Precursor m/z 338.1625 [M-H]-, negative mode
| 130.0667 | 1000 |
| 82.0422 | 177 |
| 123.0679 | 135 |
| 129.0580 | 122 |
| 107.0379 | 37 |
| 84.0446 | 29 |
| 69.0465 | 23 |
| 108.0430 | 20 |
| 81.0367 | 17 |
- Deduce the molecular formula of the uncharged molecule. C18H21N5O2
- Peak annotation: 130.0667 C9H8N-; 123.0679 C5H7N4-; 82.0422 C3H4N3-
- Which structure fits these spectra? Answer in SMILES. CCn1cnnc1C1CN(C(=O)c2c(C)[nH]c3ccccc23)CCO1
- Name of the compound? 3-[2-(4-ethyl-4H-1,2,4-triazol-3-yl)morpholine-4-carbonyl]-2-methyl-1H-indole
- Which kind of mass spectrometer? Bruker timsTOF Pro 2
- Collision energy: 60 eV
- Collision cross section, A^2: 175.7
